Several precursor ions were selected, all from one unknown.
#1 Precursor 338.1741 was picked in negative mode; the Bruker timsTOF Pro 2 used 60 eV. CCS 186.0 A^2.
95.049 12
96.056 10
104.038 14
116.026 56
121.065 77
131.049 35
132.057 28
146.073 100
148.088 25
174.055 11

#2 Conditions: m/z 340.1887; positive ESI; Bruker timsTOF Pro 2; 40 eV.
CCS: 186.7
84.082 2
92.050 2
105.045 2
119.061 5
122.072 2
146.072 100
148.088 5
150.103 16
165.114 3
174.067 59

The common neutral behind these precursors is 339.1814 from 338.1741 as [M-H]-, 339.1814 from 340.1887 as [M+H]+.
Q: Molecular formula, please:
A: C17H21N7O
Q: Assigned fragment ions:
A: from the [M-H]- precursor, 148.088 C8H10N3-, 146.073 C8H8N3-, 132.057 C7H6N3-, 104.038 C6H4N2-, 95.049 C6H7O-
Q: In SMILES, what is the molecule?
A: Cc1cc(C(=O)N2CCCCC2c2n[nH]c(C)n2)c2cnn(C)c2n1
